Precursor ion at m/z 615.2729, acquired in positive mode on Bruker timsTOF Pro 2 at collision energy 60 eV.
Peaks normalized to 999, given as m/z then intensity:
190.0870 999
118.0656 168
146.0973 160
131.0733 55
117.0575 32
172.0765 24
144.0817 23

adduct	[2M+H]+
neutral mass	307.1321
precursor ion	C36H35N6O4+
fragments	190.0870 C11H12NO2+, 146.0973 C10H12N+, 131.0733 C9H9N+, 118.0656 C8H8N+, 117.0575 C8H7N+
formula	C18H17N3O2
rdbe	12
groups	aniline nitrogen; nitrile; carbamate; benzene ring
smiles	CC(Nc1cccc(C#N)c1)c1cccc(N2CCOC2=O)c1
